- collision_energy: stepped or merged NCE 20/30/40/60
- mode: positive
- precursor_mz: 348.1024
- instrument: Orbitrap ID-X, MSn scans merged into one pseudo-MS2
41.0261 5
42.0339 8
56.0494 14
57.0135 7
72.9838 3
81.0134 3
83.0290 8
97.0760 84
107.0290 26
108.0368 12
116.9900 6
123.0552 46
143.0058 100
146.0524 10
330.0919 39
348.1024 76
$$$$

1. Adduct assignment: [M+H]+
2. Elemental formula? C16H15ClFN5O
3. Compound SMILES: c1(Cn2ccc(NC(=O)c3cn(C)nc3C)n2)c(F)cccc1Cl
